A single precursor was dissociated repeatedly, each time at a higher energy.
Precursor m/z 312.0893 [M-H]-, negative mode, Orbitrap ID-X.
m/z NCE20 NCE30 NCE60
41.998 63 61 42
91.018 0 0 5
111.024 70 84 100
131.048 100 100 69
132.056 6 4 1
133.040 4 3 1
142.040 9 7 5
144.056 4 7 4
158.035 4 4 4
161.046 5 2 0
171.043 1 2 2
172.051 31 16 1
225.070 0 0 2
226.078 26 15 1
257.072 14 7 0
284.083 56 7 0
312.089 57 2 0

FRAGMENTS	41.998 CNO-
FORMULA	C15H12FN5O2
SMILES	n1cn(-c2ccc(NC(=O)COc3ccc(F)cc3)cc2)nn1
